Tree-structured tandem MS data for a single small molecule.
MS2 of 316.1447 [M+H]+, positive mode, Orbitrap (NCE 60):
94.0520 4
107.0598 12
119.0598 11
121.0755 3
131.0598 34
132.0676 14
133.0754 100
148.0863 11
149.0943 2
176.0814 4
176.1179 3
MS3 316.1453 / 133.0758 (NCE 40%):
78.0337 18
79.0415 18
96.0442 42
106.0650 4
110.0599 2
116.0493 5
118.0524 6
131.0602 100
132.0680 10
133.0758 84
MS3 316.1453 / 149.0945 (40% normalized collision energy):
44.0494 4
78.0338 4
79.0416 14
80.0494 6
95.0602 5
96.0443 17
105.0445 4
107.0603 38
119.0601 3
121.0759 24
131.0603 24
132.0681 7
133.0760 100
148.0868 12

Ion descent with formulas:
C17H19FN3O2+, minus C9H10FNO2 gives C8H9N2+
C17H19FN3O2+, minus C9H8FO2 gives C8H11N3+
Q: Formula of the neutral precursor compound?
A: C17H18FN3O2
Q: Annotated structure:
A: CC(Oc1ccccc1F)C(=O)NC1CN(c2ccccn2)C1
